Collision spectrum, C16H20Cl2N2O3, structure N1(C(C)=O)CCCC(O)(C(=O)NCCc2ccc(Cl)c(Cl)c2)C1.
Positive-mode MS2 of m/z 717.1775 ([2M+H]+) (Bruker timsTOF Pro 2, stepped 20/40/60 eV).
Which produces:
84.082 (42, C5H10N+), 172.993 (24, C8H7Cl2+), 299.072 (104, C14H17Cl2N2O+), 317.082 (499, C14H19Cl2N2O2+), 359.092 (999, C16H21Cl2N2O3+)
